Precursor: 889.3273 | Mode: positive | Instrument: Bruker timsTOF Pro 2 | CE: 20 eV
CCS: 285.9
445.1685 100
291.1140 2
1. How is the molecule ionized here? [2M+H]+
2. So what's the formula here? C25H21FN4O3
3. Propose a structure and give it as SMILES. COc1cccc(-c2nn(Cc3ccccc3)cc2C(=O)Nc2ccc(F)c(C(N)=O)c2)c1
